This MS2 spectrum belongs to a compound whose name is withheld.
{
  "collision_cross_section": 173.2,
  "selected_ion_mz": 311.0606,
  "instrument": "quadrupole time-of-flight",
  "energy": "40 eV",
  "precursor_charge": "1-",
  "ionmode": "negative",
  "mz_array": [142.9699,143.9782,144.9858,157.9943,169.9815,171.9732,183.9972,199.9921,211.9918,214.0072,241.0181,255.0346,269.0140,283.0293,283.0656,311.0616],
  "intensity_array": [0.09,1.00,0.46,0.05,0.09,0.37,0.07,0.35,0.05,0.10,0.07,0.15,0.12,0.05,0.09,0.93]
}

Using [M-H]-, the arithmetic 311.0606 + 1.0073 gives 312.0679 Da for M.
70 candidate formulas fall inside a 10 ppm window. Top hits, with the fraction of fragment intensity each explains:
C14H14ClFN2O3 +0.6 ppm, 100%
C13H14FN2O4P +1.1 ppm, 100%
C7H11ClF2N8O2 +5.5 ppm, 100%
Coverage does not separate C14H14ClFN2O3 from C13H14FN2O4P; the formula is C14H14ClFN2O3 (+0.6 ppm, RDBE 8).
Proposed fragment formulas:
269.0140 C11H7ClFN2O3-, loss of C3H6
255.0346 C11H9ClFN2O2-, loss of C3H4O
214.0072 C9H6ClFNO2-, loss of C5H7NO
199.9921 C8H4ClFNO2-, loss of C6H9NO
171.9732 C7H2ClFO2-, loss of C7H11N2O
169.9815 C7H2ClFNO-, loss of C7H11NO2
144.9858 C6H3ClFO-, loss of C8H10N2O2
143.9782 C6H2ClFO-, loss of C8H11N2O2
142.9699 C6HClFO-, loss of C8H12N2O2
This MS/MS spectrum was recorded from O=C(c1cc(F)c(O)c(Cl)c1)N1CCN(C2CC2)C(=O)C1, which has the formula C14H14ClFN2O3.
